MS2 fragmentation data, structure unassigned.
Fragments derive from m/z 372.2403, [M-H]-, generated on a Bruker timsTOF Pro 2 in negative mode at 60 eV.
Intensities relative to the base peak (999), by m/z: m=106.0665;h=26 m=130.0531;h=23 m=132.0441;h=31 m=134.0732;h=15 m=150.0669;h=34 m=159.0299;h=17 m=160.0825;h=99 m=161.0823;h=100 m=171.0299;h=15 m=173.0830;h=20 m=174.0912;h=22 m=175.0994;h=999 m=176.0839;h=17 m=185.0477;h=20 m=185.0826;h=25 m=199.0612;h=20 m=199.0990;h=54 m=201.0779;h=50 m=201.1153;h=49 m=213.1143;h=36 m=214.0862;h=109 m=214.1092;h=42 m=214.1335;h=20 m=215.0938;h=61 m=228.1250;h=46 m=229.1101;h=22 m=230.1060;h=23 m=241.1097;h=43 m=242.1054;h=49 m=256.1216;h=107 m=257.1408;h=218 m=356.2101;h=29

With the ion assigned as [M-H]-, the free molecule has mass 372.2403 + 1.0073 = 373.2476.
At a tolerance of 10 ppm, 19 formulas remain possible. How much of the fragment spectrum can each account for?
C20H31N5O2 -0.5 ppm, 100%
C19H35NO6 +3.1 ppm, 87%
C18H30F3N5 +6.0 ppm, 88%
Result: C20H31N5O2 explains the most MS/MS signal at -0.5 ppm, RDBE 8.
Main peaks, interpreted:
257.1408 C14H17N4O-, loss of C6H13NO
256.1216 C13H14N5O-, loss of C7H16O
215.0938 C11H11N4O-, loss of C9H19NO
201.0779 C10H9N4O-, loss of C10H21NO
199.0990 C11H11N4-, loss of C9H19NO2
175.0994 C9H11N4-, loss of C11H19NO2
161.0823 C8H9N4-, loss of C12H21NO2
These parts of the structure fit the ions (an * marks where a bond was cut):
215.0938 *C(*)C(=O)Nc1ccc2nnc(C(C)C)n2c1
201.0779 *C(=O)Nc1ccc2nnc(C(C)C)n2c1
175.0994 *Nc1ccc2nnc(C(C)C)n2c1
The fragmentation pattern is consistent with CCC(CC)C(C(=O)Nc1ccc2nnc(C(C)C)n2c1)N1CCOCC1, formula C20H31N5O2.
